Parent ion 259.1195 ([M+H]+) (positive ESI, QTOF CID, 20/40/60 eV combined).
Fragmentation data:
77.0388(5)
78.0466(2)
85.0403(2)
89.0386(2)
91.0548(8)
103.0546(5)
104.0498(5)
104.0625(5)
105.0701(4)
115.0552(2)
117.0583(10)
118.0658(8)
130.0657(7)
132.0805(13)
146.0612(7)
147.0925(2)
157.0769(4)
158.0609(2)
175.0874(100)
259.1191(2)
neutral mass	258.1117
formula	C13H14N4O2
rdbe	9
smiles	Cc1noc(CNc2ccc3c(c2)C(=O)NCC3)n1
name	7-{[(3-methyl-1,2,4-oxadiazol-5-yl)methyl]amino}-1,2,3,4-tetrahydroisoquinolin-1-one
